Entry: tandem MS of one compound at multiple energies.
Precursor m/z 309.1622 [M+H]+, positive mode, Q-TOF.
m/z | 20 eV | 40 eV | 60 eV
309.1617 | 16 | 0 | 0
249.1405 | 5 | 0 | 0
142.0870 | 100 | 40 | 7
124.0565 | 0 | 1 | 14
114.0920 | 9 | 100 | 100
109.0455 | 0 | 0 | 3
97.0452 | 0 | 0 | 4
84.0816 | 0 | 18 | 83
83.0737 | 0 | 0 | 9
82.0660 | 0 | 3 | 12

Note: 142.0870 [C7H12NO2+] is the top peak at low CE, replaced by 114.0920 [C6H12NO+] once the energy is high.
formula: C16H21FN2O3
smiles: COC(=O)C1CCCN1CCC(=O)Nc1ccc(C)c(F)c1
